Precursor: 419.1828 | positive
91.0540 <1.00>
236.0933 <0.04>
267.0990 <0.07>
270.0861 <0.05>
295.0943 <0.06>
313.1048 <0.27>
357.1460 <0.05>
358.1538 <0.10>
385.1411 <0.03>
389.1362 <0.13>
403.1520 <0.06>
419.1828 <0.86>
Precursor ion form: [M+H]+
Give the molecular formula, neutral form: C22H22N6O3
Assign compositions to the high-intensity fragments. 389.1362 C20H17N6O3+; 313.1048 C14H13N6O3+; 91.0540 C7H7+
What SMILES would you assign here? COc1cc(Nc2nc(NCc3ccccc3)c3nccnc3n2)cc(OC)c1OC
MS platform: Orbitrap ID-X
CE: merged NCE 20/45/60
